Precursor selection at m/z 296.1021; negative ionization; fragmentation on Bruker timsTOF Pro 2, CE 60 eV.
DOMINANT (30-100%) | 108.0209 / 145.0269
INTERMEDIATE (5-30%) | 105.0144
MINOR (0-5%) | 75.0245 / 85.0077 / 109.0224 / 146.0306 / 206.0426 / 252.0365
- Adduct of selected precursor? [M-H]-
- Candidate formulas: C14H14F3N3O (+1.6 ppm), C13H19ClF3NO (-4.5 ppm), C14H17F2N3S (-5.9 ppm), C14H20ClN3S (+9.2 ppm); 33 CHNOPSFCl formulas within 10 ppm
- Give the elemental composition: C14H14F3N3O
- Report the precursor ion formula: C14H13F3N3O-
- What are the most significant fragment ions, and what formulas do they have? 145.0269 C7H4F3-; 108.0209 C4H2N3O-; 105.0144 C7H2F-; 85.0077 C7H-
- SMILES: CC(C)n1nccc1NC(=O)c1cccc(C(F)(F)F)c1
- Substance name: N-[1-(propan-2-yl)-1H-pyrazol-5-yl]-3-(trifluoromethyl)benzamide
